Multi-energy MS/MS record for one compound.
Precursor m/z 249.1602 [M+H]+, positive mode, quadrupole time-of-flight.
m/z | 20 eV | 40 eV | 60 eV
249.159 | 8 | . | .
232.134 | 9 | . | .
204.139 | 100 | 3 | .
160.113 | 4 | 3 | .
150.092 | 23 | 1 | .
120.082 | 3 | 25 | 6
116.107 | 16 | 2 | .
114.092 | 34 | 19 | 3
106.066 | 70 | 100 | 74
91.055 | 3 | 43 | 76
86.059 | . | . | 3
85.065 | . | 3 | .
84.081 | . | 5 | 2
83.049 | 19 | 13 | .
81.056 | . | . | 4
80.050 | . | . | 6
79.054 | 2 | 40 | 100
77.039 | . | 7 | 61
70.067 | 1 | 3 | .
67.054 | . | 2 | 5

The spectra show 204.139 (C13H18NO+) as the strongest signal at low energy, with 79.054 (C6H7+) taking its place at high energy.
Formula	C14H20N2O2
Smiles	c1ccccc1C(N)C(=O)N(C)C1CCOCC1
